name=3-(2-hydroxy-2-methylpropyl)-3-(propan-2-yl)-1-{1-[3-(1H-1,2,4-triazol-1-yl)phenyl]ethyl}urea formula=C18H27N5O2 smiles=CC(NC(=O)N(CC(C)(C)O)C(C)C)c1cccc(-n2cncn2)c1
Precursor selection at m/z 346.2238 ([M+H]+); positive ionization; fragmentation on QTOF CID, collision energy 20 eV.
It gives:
[
72.0815 / 3 [C4H10N+]
114.1285 / 91 [C7H16N+]
116.0716 / 3 [C5H10NO2+]
132.1392 / 99 [C7H18NO+]
157.1347 / 10 [C8H17N2O+]
158.1195 / 21 [C8H16NO2+]
172.0879 / 13 [C10H10N3+]
189.1149 / 24 [C10H13N4+]
328.2144 / 100 [C18H26N5O+]
346.2245 / 7 [C18H28N5O2+]
]
CCS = 178.7
